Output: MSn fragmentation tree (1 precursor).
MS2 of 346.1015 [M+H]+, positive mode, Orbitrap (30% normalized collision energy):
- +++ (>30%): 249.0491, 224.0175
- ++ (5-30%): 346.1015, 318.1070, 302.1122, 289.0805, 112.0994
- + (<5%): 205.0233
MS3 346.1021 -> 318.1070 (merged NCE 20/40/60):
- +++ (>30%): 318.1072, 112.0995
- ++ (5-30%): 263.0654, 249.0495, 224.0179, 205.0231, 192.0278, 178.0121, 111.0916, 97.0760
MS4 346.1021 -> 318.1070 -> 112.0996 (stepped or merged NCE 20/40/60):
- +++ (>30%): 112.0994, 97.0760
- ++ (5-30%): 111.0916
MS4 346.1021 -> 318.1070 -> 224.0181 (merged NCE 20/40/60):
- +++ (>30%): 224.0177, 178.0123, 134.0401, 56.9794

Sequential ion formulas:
C17H17FN3O2S+ -(CO)-> C16H17FN3OS+ -(C10H5FNOS)-> C6H12N2+
C17H17FN3O2S+ -(CO)-> C16H17FN3OS+ -(C3H11FN2)-> C13H6NOS+
Q: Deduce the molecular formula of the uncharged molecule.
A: C17H16FN3O2S
Q: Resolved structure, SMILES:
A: C1(=O)CN(C(=O)c2csc(-c3ccc(F)cc3)n2)CCN1C1CC1
